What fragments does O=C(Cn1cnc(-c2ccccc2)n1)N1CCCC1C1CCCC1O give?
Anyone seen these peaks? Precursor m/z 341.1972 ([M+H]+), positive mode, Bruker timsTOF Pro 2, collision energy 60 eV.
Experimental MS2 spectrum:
77.039 521 C6H5+
79.055 369 C6H7+
91.055 513 C7H7+
93.070 373 C7H9+
104.050 659 C7H6N+
110.097 366 C7H12N+
138.129 999 C9H16N+
146.072 852 C8H8N3+
CCS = 187.4
